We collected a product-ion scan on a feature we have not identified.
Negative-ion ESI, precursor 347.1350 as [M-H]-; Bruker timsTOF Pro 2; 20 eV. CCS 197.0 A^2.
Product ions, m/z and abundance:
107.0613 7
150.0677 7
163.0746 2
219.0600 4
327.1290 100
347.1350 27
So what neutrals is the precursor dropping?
FH (hydrogen fluoride) to 327.1290
Molecular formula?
C17H21FN4OS
Which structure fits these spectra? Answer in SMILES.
Cc1ncc(C(=O)NCC2CC(F)CN2Cc2cccs2)c(C)n1
Compound:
N-{[(2S,4S)-4-fluoro-1-[(thiophen-2-yl)methyl]pyrrolidin-2-yl]methyl}-2,4-dimethylpyrimidine-5-carboxamide
